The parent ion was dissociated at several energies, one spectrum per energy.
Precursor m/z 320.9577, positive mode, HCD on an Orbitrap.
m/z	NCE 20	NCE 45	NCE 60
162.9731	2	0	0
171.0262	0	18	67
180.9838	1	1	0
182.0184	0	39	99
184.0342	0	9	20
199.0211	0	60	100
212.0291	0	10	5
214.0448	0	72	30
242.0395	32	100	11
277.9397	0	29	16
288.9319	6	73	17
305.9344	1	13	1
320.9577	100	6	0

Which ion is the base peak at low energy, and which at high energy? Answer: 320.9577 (C14H10BrO2S+) and 199.0211 (C12H7OS+), respectively.
{"adduct": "[M+H]+", "formula": "C14H9BrO2S", "smiles": "COc1cc2ccccc2c(=O)c2cc(Br)sc12"}
